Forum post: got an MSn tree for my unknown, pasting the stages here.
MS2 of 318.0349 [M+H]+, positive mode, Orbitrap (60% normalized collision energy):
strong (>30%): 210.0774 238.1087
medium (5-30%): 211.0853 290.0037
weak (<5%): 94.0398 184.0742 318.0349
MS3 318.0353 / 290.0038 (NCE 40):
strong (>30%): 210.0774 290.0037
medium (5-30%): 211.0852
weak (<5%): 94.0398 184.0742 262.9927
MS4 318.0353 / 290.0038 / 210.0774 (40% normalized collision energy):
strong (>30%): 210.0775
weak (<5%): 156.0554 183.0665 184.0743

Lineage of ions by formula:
C13H13BrN5+, minus C2H4 gives C11H9BrN5+, minus BrH gives C11H8N5+
1. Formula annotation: C13H12BrN5
2. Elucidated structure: CCn1cnc2c(Nc3cccc(Br)c3)ncnc21
3. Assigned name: N-(3-bromophenyl)-9-ethyl-9H-purin-6-amine
